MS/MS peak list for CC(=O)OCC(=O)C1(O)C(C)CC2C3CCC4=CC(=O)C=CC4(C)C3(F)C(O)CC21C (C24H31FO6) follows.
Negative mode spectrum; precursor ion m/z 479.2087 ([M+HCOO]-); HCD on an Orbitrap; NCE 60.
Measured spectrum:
(44.9978,47) [CHO2-],(59.0134,100) [C2H3O2-],(292.1097,12),(307.1323,15),(310.1193,4),(325.1434,11) [C20H21O4-],(353.1740,8)
